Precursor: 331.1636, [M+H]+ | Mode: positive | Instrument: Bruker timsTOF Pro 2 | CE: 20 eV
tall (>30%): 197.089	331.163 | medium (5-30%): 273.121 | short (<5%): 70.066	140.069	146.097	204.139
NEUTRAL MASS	330.1555
FORMULA	C16H21F3N2O2
FRAGMENTS	273.121 C13H16F3N2O+; 197.089 C7H12F3N2O+; 146.097 C10H12N+
GROUPS	amide, tertiary amine, benzene ring, morpholine, trifluoromethyl
SMILES	CC1COC(c2ccccc2)C(C)N1CC(=O)NCC(F)(F)F
